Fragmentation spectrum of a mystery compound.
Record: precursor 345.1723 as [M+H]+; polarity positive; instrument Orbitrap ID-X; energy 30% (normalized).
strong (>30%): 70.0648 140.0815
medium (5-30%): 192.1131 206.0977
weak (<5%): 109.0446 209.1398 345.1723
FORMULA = C18H21FN4O2
SMILES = CN(C)c1ccc(OC2CCN(C(=O)Cc3ccc(F)cc3)C2)nn1
